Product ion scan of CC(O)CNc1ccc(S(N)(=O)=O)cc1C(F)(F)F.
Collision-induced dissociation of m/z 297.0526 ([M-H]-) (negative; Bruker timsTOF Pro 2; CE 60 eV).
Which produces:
strong (>30%): 144.0190 134.0416 133.0332 79.9819
medium (5-30%): 224.0013 207.9801 115.0302 113.0277 100.0191 77.9655 63.9625 61.9707
Collision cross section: 158.5
